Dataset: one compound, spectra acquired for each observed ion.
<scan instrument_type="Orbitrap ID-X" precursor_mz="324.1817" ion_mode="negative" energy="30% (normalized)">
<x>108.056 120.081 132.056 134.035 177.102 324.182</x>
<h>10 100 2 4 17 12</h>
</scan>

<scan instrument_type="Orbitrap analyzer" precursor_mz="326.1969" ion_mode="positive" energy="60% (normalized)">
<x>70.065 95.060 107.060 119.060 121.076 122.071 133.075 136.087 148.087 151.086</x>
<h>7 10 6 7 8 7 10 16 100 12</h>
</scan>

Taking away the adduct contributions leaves 325.1890 from 324.1817 as [M-H]-, 325.1896 from 326.1969 as [M+H]+.
formula: C18H23N5O
fragments: from the [M+H]+ precursor, 148.087 C8H10N3+, 136.087 C7H10N3+, 133.075 C8H9N2+, 121.076 C7H9N2+, 95.060 C5H7N2+
smiles: Cc1cc(C)cc(NC(=O)N(C)C2CN(c3ccc(C)nn3)C2)c1
